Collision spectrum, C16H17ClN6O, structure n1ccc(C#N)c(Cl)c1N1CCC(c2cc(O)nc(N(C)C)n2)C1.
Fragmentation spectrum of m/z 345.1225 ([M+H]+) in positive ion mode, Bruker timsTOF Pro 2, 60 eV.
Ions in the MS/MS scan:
**over 30%** 166.0171	136.9904	122.0603
**5 to 30%** 139.0064	71.0604	94.0653	110.0605	180.1140
